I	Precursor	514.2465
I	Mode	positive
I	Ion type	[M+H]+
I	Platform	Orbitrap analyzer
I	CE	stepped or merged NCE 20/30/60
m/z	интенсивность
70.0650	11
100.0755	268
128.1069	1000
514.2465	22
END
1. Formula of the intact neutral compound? C29H31N5O4
2. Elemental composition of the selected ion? C29H32N5O4+
3. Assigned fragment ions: 128.1069 C7H14NO+, 100.0755 C5H10NO+
4. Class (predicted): Anilides
5. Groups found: amide, methoxy, tertiary amine, aniline nitrogen, benzene ring, morpholine, pyrimidine
6. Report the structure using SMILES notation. COc1cc2c(Nc3ccc(NC(=O)c4ccccc4)cc3)ncnc2cc1OCCCN1CCOCC1
